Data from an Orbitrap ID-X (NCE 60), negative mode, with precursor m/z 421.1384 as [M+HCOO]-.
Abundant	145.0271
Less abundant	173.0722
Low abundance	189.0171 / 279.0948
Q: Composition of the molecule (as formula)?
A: C20H19F3N2O2
Q: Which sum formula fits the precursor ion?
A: C21H20F3N2O4-
Q: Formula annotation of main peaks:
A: 173.0722 C10H9N2O-; 145.0271 C7H4F3-
Q: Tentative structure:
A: CCC(=O)N1CCCc2ccc(NC(=O)c3ccccc3C(F)(F)F)cc21
Q: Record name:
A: N-(1-propanoyl-1,2,3,4-tetrahydroquinolin-7-yl)-2-(trifluoromethyl)benzamide
